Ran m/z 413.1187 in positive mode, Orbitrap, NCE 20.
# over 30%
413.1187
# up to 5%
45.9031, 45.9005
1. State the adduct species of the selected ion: [M+H]+
2. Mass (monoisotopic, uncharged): 412.1118
3. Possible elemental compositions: C19H17FN6O2S (-0.8 ppm), C12H20F4N2O9 (+2.3 ppm), C12H20ClF2N8O2P (+2.6 ppm), C21H18ClFN4O2 (+2.9 ppm); 115 CHNOPSFCl formulas within 5 ppm
4. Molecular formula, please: C19H17FN6O2S
5. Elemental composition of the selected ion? C19H18FN6O2S+
